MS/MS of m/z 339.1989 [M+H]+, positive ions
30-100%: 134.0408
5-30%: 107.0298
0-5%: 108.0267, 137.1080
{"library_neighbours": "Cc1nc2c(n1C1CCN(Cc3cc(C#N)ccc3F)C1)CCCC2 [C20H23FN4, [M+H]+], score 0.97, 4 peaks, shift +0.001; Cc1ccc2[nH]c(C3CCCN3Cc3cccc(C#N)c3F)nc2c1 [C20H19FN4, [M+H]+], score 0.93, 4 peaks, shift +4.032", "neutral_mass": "338.1907", "candidate_formulas": "C20H23FN4 (+2.8 ppm), C16H29ClF2N2O (-6.0 ppm), C18H33Cl2F (-8.0 ppm); 31 CHNOPSFCl formulas within 10 ppm", "formula": "C20H23FN4", "fragments": "134.0408 C8H5FN+; 107.0298 C7H4F+", "groups": "tertiary amine; nitrile; benzene ring; pyrrolidine; imidazole; aryl fluoride", "smiles": "Cc1nc2c(n1C1CCN(Cc3ccc(F)c(C#N)c3)C1)CCCC2", "instrument": "Bruker timsTOF Pro 2", "collision_energy": "60 eV", "ccs": "178.6"}
